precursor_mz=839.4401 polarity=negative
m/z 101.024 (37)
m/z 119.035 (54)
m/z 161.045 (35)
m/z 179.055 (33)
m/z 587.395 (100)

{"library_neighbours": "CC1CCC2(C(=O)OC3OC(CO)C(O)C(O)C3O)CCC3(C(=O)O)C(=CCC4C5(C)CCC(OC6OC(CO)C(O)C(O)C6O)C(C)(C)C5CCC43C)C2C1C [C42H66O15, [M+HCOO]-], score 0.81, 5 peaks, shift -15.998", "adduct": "[M+HCOO]-", "formula": "C42H66O14", "fragments": "587.395 C35H55O7-, 179.055 C6H11O6-, 161.045 C6H9O5-, 119.035 C4H7O4-, 101.024 C4H5O3-", "rdbe": "10", "class": "Terpene glycosides", "groups": "carboxylic acid; ester; alcohol; glycoside", "smiles": "CC1OC(OC2CCC3(C)C(CCC4(C)C3CC=C3C5CC(C)(C)CCC5(C(=O)OC5OC(CO)C(O)C(O)C5O)CCC34C(=O)O)C2(C)C)C(O)C(O)C1O", "main_family": "Rubiaceae", "instrument": "Orbitrap ID-X", "collision_energy": "NCE 15%"}
